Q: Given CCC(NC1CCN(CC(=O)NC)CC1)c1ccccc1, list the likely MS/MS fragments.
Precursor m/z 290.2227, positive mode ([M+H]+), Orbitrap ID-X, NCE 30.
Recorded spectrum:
**ABUNDANT (> 30 %)** 91.054 96.081 119.085 155.118 172.145
**LESS ABUNDANT (5–30 %)** 101.071
**LOW ABUNDANCE (≤ 5 %)** 84.081 124.076 290.222
